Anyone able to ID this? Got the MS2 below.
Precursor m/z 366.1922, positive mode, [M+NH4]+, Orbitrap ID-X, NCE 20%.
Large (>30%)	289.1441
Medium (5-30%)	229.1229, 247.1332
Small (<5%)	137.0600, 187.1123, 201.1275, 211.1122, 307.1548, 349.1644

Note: [M+NH4]+ assumed; M = 366.1922 - 18.0338 = 348.1584 Da.
Formula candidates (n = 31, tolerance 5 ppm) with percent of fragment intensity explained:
C20H20N4O2 -0.7 ppm, 99%
C10H26FN4O6P +2.8 ppm, 99%
C19H24O6 +3.1 ppm, 99%
C9H22F2N6O6 +4.3 ppm, 98%
Candidate C19H24O6 preferred (+3.1 ppm, RDBE 8); candidates such as C20H20N4O2 achieve the same coverage only with more heteroatom kinds.
Fragment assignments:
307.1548 C17H23O5+, loss of C2H5NO
289.1441 C17H21O4+, loss of C2H7NO2
247.1332 C15H19O3+, loss of C4H9NO3
229.1229 C15H17O2+, loss of C4H11NO4
Portions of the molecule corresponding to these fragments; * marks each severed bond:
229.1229 *C1CCC(C)C2(C)C(*)c3c(C)coc3C(=O)C12
What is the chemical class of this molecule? Prenol lipids / Sesquiterpenoids
This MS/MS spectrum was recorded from CC(=O)OC1CCC(C)C2(C)C(OC(C)=O)c3c(C)coc3C(=O)C12, which has the formula C19H24O6.
